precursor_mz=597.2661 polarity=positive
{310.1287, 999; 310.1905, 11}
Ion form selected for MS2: [2M+Na]+. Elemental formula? C14H17N5O2. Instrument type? Bruker timsTOF Pro 2. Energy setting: 20/40/60 eV combined. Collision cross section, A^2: 242.7.
